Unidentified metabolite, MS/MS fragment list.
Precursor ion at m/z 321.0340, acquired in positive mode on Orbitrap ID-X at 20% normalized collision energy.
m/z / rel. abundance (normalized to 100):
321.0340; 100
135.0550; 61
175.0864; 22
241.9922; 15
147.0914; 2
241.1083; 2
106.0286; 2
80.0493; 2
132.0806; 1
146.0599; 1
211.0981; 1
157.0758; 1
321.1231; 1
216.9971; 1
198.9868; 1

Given [M+H]+, one obtains M = 321.0340 - 1.0073 = 320.0267 Da.
Elemental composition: C13H13BrN4O, -1.7 ppm, RDBE 9.
Annotated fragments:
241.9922 C8H9BrN3O+, loss of C5H5N
175.0864 C10H11N2O+, loss of C3H3BrN2
135.0550 C7H7N2O+, loss of C6H7BrN2
These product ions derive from O=C(c1ccncc1)N1CC(Cn2cc(Br)cn2)C1, molecular formula C13H13BrN4O.
